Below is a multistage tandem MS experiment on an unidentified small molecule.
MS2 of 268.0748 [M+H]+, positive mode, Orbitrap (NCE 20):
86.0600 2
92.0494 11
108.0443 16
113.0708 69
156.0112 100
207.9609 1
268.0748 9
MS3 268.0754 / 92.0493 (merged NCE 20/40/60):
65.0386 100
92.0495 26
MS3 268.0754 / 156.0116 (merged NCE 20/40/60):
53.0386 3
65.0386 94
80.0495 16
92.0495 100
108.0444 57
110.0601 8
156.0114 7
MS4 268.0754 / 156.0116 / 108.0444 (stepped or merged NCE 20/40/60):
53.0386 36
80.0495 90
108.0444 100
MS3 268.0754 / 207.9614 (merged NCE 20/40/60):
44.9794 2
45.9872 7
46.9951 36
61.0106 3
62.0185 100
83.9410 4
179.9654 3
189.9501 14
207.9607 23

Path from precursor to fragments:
C11H14N3O3S+, minus C5H8N2O3S gives C6H6N+
C11H14N3O3S+, minus C5H8N2O gives C6H6NO2S+, minus OS gives C6H6NO+
{"formula": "C11H13N3O3S", "class": "Benzene and substituted derivatives / Benzenesulfonamides", "smiles": "Cc1noc(NS(=O)(=O)c2ccc(N)cc2)c1C", "name": "sulfisoxazole"}
